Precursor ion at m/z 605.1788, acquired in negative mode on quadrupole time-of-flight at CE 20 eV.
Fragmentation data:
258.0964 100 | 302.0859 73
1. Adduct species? [2M-H]-
2. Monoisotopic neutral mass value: 303.0929
3. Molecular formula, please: C16H17NO3S
4. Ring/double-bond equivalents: 9
5. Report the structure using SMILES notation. Cc1cc(C(=O)Nc2cccc(C(C)C(=O)O)c2)sc1C
